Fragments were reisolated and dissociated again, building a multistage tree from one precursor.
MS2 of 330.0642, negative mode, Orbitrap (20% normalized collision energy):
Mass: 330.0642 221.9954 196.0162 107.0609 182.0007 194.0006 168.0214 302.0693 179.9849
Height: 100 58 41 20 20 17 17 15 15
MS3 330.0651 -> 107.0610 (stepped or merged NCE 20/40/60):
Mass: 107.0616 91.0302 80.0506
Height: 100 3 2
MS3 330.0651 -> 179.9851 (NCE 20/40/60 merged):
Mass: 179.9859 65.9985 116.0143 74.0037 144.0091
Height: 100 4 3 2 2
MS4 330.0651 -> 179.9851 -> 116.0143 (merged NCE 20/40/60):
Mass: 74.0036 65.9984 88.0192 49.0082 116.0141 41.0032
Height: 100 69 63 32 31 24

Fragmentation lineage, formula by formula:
C16H13ClN3O3- -(C10H6ClNO3)-> C6H7N2-
C16H13ClN3O3- -(C8H10N2O)-> C8H3ClNO2- -(CHClO)-> C7H2NO-
Adduct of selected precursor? [M-H]-. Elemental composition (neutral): C16H14ClN3O3. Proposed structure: Cc1ccncc1NC(=O)CN1C(=O)COc2ccc(Cl)cc21.
